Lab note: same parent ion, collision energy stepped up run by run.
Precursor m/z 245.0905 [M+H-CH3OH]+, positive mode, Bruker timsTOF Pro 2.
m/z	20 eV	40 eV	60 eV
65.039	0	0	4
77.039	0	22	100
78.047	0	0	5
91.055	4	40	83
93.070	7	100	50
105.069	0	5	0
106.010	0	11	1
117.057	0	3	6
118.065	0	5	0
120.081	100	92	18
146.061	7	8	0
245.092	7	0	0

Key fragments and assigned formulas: 106.010 C3H2F2NO+, 93.070 C7H9+
Give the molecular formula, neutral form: C12H15F3N2O2
Molecular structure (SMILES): COCc1ccccc1CNC(=O)NCC(F)(F)F
Identify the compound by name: 1-{[2-(methoxymethyl)phenyl]methyl}-3-(2,2,2-trifluoroethyl)urea
